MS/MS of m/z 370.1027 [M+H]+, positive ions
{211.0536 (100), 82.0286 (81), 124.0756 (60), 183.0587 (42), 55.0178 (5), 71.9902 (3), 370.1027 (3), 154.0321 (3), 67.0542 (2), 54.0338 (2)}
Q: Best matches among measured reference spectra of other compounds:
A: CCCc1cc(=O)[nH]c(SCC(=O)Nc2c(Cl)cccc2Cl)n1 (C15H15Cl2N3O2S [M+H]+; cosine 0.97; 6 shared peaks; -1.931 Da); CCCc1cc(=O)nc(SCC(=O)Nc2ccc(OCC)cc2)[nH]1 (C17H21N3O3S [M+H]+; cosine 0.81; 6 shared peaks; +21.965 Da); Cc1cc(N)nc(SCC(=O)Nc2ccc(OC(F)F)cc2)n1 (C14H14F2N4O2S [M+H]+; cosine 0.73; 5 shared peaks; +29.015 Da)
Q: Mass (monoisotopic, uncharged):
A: 369.0959
Q: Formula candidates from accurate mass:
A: C16H17F2N3O3S (-1.2 ppm), C13H15F4N3O5 (+1.7 ppm), C16H14F3N3O4 (+4.8 ppm); 63 CHNOPSFCl formulas within 5 ppm
Q: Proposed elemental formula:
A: C16H17F2N3O3S
Q: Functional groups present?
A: amide; thioether; benzene ring; pyrimidine
Q: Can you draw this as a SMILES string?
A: O(c1ccc(NC(=O)CSc2nc(CCC)cc(=O)[nH]2)cc1)C(F)F
Q: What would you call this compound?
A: MMP-9-IN-1
Q: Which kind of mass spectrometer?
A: Orbitrap ID-X, MSn scans merged into one pseudo-MS2
Q: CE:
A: stepped or merged NCE 20/30/40/60
